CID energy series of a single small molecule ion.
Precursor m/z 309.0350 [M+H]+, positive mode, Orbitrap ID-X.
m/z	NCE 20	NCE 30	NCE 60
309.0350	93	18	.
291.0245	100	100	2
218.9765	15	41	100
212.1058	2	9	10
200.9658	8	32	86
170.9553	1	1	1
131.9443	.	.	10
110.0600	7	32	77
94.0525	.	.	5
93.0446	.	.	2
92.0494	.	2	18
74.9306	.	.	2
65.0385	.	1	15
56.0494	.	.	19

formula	C12H13BrN4O
smiles	Cc1c(Br)c(C(=O)NCc2ccccn2)nn1C
name	4-bromo-1,5-dimethyl-N-(2-pyridinylmethyl)-1H-pyrazole-3-carboxamide
